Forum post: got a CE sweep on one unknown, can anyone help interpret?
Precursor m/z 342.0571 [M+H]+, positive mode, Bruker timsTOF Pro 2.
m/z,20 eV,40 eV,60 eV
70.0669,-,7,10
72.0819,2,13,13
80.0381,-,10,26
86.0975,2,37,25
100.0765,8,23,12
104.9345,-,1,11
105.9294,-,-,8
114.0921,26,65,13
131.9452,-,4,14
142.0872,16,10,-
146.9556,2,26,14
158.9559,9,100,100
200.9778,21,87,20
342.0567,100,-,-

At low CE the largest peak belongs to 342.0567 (C12H17BrN5O2+); by high CE, 158.9559 (C4H4BrN2+) is largest.
FRAGMENTS	200.9778 C5H6BrN4+; 158.9559 C4H4BrN2+; 146.9556 C3H4BrN2+; 114.0921 C6H12NO+; 100.0765 C5H10NO+; 86.0975 C5H12N+; 80.0381 C4H4N2+; 72.0819 C4H10N+
FORMULA	C12H16BrN5O2
NAME	(2R,6R)-2-{3-[(4-bromo-1H-pyrazol-1-yl)methyl]-1,2,4-oxadiazol-5-yl}-4,6-dimethylmorpholine
SMILES	CC1CN(C)CC(c2nc(Cn3cc(Br)cn3)no2)O1
